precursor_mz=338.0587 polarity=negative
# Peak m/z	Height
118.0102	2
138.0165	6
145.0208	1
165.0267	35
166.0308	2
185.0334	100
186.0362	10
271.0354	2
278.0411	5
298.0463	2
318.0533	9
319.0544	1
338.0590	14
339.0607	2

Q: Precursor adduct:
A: [M-H]-
Q: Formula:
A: C15H12F3N3OS
Q: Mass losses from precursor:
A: FH (hydrogen fluoride) to 318.0533
Q: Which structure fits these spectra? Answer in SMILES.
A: Cc1sc2nc(Cc3ccc(C(F)(F)F)cn3)[nH]c(=O)c2c1C
Q: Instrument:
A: Bruker timsTOF Pro 2
Q: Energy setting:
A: 40 eV
Q: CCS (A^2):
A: 173.5
